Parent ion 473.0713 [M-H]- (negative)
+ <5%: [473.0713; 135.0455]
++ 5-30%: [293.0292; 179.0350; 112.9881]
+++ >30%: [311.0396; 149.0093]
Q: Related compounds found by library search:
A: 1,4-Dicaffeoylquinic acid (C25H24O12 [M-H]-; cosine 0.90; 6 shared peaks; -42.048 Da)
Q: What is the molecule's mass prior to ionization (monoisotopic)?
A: 474.0798
Q: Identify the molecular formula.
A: C22H18O12
Q: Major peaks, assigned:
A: 311.0396 C13H11O9-; 293.0292 C13H9O8-; 179.0350 C9H7O4-; 149.0093 C4H5O6-; 112.9881 C4HO4-
Q: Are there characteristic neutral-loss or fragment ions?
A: 179.0350 = caffeate
Q: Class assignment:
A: Tetracarboxylic acids and derivatives
Q: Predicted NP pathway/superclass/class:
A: Shikimates and Phenylpropanoids / Phenylpropanoids (C6-C3) / Cinnamic acids and derivatives
Q: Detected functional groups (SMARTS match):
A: carboxylic acid, ester, phenol, benzene ring
Q: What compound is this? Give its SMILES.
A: O=C(C=Cc1ccc(O)c(O)c1)OC(C(=O)O)C(OC(=O)C=Cc1ccc(O)c(O)c1)C(=O)O
Q: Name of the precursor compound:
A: Chicoric acid
Q: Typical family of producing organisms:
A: Asteraceae
Q: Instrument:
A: Orbitrap ID-X
Q: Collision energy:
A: NCE 15%
